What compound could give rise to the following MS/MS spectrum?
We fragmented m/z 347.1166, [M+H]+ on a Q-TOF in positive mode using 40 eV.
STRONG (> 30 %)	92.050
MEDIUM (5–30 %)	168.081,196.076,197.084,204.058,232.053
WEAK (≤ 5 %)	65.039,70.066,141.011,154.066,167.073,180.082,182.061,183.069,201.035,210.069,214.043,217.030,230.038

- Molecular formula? C18H19ClN2O3
- Write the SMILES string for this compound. O=C(O)C1CCCN1Cc1cc(Cl)ccc1OCc1cccnc1
